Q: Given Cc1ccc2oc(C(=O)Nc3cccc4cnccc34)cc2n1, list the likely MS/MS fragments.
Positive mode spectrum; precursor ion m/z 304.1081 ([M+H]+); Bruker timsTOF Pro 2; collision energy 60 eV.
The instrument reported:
Medium (5–30 %)	146.060, 144.068 [C9H8N2+], 143.061 [C9H7N2+], 134.060 [C8H8NO+], 128.050 [C9H6N+], 116.050 [C8H6N+], 104.050 [C7H6N+], 90.047, 89.039, 77.039 [C6H5+]
Strong (> 30 %)	171.055 [C10H7N2O+], 117.058 [C8H7N+]
Ion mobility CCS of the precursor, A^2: 179.1
